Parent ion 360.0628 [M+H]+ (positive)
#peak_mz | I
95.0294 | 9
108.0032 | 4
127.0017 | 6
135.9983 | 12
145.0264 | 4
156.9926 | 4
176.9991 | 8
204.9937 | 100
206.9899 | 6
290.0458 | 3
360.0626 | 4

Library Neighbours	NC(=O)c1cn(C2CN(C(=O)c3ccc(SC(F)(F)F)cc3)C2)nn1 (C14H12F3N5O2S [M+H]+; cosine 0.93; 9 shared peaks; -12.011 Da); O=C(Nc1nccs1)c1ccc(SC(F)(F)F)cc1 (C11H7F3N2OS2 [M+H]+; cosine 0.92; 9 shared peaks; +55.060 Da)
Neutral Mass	359.0551
Formula	C14H12F3N3O3S
Precursor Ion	C14H13F3N3O3S+
Fragments	204.9937 C8H4F3OS+
Smiles	O=C(c1ccc(SC(F)(F)F)cc1)N1CCOCC1c1ncon1
Instrument	Bruker timsTOF Pro 2
Collision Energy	stepped 20/40/60 eV
Ccs	175.6
